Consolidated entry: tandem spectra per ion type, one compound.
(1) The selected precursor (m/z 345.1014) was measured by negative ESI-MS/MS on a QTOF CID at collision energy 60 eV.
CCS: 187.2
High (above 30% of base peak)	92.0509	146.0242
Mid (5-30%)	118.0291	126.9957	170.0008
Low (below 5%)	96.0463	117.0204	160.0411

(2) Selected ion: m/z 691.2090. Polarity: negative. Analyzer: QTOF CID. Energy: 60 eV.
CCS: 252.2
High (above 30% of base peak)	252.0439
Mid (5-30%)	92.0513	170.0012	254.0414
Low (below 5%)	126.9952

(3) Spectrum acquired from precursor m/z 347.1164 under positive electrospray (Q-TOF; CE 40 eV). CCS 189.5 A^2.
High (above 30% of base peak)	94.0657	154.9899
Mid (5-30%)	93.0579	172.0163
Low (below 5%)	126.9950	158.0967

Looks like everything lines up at 346.1087 from 345.1014 as [M-H]-, 346.1081 from 691.2090 as [2M-H]-, 346.1091 from 347.1164 as [M+H]+ neutral.
formula	C18H19ClN2O3
fragments	from the [2M-H]- precursor, 252.0439 C12H11ClNO3-, 170.0012 C7H5ClNO2-, 92.0513 C6H6N-
smiles	O=C(c1cc(O)ccc1Cl)N1CCC(O)(Cc2ccncc2)CC1
